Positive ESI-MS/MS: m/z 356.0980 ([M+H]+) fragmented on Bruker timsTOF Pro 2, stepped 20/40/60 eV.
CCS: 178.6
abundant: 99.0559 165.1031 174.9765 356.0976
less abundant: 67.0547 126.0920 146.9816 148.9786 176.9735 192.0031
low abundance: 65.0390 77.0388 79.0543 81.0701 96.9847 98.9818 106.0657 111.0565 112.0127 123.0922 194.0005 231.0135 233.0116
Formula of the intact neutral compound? C16H16ClF2N3O2
Best-matching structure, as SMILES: Cc1nnc(CC2CCC(NC(=O)c3ccc(F)c(Cl)c3F)C2)o1
